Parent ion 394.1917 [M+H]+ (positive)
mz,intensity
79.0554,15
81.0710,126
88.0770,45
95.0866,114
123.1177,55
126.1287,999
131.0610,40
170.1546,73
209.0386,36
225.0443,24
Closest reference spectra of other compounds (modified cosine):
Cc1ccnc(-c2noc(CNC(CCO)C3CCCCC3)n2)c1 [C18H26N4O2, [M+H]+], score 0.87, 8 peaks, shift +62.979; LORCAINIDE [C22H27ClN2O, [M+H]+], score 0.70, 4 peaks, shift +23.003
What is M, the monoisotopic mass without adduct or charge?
393.1835
Top-ranked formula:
C18H27N5O3S
What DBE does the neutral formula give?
8
Structure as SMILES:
CS(=O)(=O)c1ccc(-n2nnnc2CNC(CCO)C2CCCCC2)cc1
What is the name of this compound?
3-cyclohexyl-3-({[1-(4-methanesulfonylphenyl)-1H-1,2,3,4-tetrazol-5-yl]methyl}amino)propan-1-ol
Which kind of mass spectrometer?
Bruker timsTOF Pro 2
Which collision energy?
40 eV
Collision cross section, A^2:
203.6
